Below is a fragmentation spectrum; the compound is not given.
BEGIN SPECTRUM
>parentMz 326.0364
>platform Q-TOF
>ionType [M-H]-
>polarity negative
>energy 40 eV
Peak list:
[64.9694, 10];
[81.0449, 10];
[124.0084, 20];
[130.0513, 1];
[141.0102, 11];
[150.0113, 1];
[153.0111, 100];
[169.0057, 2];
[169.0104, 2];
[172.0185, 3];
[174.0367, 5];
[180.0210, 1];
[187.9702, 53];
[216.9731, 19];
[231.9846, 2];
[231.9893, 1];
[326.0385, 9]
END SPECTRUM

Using [M-H]-, the arithmetic 326.0364 + 1.0073 gives 327.0437 Da for M.
formula_candidates=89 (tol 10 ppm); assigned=C13H14ClN3O3S; error=-2.3 ppm; rdbe=8
Assign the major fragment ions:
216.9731 C8H6ClO3S-, loss of C5H7N3
153.0111 C8H6ClO-, loss of C5H7N3O2S
81.0449 C4H5N2-, loss of C9H8ClNO3S
64.9694 HO2S-, loss of C13H12ClN3O
Substructure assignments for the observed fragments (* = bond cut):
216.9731 *S(=O)(=O)c1cc(Cl)cc2c1OCC2
153.0111 *c1cc(Cl)cc2c1OCC2
81.0449 *c1ccnn1C
Record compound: 5-chloro-N-[(1-methyl-1H-pyrazol-5-yl)methyl]-2,3-dihydro-1-benzofuran-7-sulfonamide [C13H14ClN3O3S] c1(Cl)cc2c(c(S(=O)(=O)NCc3ccnn3C)c1)OCC2
